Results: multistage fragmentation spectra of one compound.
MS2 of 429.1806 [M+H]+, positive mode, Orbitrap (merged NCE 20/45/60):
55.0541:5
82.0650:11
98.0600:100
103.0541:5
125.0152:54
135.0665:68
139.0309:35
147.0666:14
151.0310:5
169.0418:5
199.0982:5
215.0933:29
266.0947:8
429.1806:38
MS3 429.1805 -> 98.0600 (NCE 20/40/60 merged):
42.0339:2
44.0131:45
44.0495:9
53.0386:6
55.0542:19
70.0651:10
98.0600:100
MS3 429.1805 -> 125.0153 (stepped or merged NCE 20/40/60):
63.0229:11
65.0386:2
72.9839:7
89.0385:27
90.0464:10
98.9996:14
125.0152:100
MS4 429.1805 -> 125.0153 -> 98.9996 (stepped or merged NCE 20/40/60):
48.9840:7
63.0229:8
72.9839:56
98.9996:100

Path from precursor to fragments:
C21H26ClN6O2+ -(C16H18ClN5O)-> C5H8NO+
C21H26ClN6O2+ -(C14H20N6O2)-> C7H6Cl+ -(C2H2)-> C5H4Cl+
Formula: C21H25ClN6O2
Class: Amino acids, peptides, and analogues
Name: capivasertib
Smiles: OCCC(NC(=O)C1(N)CCN(c2ncnc3[nH]ccc23)CC1)c1ccc(Cl)cc1
